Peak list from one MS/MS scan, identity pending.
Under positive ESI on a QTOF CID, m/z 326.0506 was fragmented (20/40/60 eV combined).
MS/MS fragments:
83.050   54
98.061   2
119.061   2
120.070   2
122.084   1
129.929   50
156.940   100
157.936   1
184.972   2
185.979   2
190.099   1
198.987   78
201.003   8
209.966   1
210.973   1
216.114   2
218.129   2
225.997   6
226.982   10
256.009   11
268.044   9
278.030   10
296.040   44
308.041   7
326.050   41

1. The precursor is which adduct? [M+H]+
2. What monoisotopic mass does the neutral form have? 325.0426
3. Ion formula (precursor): C13H17BrN3O2+
4. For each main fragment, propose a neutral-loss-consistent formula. 296.040 C12H15BrN3O+, 278.030 C12H13BrN3+, 268.044 C11H15BrN3+, 256.009 C9H11BrN3O+, 226.982 C8H8BrN2O+, 198.987 C7H8BrN2+, 156.940 C4H2BrN2+, 83.050 C5H7O+
5. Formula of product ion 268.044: C11H15BrN3+
6. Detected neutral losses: CH2O (formaldehyde) to 296.040
7. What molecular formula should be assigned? C13H16BrN3O2
8. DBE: 7
9. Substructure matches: amide; pyrimidine; aryl bromide
10. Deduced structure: CC(C)c1ncc(Br)c(C(=O)NC2C3COCC32)n1
11. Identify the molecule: 5-bromo-N-[(1R,5S,6R)-3-oxabicyclo[3.1.0]hexan-6-yl]-2-(propan-2-yl)pyrimidine-4-carboxamide
